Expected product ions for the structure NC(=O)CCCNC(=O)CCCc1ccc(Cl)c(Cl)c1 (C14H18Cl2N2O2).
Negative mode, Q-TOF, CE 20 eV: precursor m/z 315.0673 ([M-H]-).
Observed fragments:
strong (>30%): 125.071 [C6H9N2O-] 155.083 [C7H11N2O2-] 158.978 [C7H5Cl2-] 297.059 [C14H15Cl2N2O-] 315.066 [C14H17Cl2N2O2-]
medium (5-30%): 137.073 [C7H9N2O-] 143.083 [C6H11N2O2-] 143.085
